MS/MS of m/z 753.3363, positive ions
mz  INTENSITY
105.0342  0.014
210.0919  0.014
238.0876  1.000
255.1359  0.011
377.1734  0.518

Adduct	[2M+H]+
Neutral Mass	376.1648
Formula	C20H20N6O2
Precursor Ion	C40H41N12O4+
Fragments	377.1734 C20H21N6O2+; 238.0876 C15H12NO2+
Groups	amide; benzene ring
Smiles	Cc1ccc(C(=O)NCc2nnnn2C2CC2)cc1NC(=O)c1ccccc1
Instrument	Bruker timsTOF Pro 2
Collision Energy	stepped 20/40/60 eV
Ccs	265.1
